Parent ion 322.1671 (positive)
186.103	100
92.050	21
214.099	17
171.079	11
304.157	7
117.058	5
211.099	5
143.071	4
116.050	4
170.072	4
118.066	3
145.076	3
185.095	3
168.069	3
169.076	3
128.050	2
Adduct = [M+H]+
Formula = C18H19N5O
Precursor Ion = C18H20N5O+
Fragments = 304.157 C18H18N5+, 214.099 C12H12N3O+, 211.099 C12H11N4+, 186.103 C11H12N3+, 170.072 C10H8N3+, 92.050 C6H6N+
Groups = amide, pyridine, pyrazole
Name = 6-cyclopropyl-1,3-dimethyl-N-(3-methylpyridin-2-yl)-1H-pyrazolo[3,4-b]pyridine-4-carboxamide
Smiles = Cc1cccnc1NC(=O)c1cc(C2CC2)nc2c1c(C)nn2C
Instrument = Bruker timsTOF Pro 2
Collision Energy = 40 eV
Ccs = 182.5
